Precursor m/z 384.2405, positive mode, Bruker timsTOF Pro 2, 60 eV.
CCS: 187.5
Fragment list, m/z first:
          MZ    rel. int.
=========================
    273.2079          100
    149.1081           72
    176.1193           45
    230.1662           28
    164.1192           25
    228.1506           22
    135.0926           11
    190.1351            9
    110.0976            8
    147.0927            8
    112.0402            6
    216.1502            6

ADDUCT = [M+H]+
FORMULA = C21H29N5O2
SMILES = Cc1nc2c(c(N3CC4CN(C(=O)C5CCNC5=O)CC4(C)C3)n1)CCCC2
